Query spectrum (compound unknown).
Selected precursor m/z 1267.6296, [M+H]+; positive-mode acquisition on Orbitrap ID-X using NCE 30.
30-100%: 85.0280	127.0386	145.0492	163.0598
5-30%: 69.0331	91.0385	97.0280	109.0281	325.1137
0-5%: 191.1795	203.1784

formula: C60H98O28
name: Congmunoside X
smiles: CC1(C)CCC2(C(=O)OC3OC(CO)C(O)C(O)C3O)CCC3(C)C(=CCC4C5(C)CCC(OC6OC(CO)C(O)C(OC7OC(CO)C(O)C(OC8OC(CO)C(O)C(O)C8O)C7O)C6OC6OC(CO)C(O)C(O)C6O)C(C)(C)C5CCC43C)C2C1
main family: Araliaceae
